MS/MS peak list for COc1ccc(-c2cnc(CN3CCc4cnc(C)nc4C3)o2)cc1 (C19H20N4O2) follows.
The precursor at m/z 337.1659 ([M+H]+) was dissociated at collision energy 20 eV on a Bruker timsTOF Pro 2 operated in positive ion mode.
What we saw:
133.0657 99
148.0875 26 C8H10N3+
149.0954 910
162.1029 31 C9H12N3+
188.0713 999 C11H10NO2+
190.0847 69 C11H12NO2+
337.1655 189 C19H21N4O2+
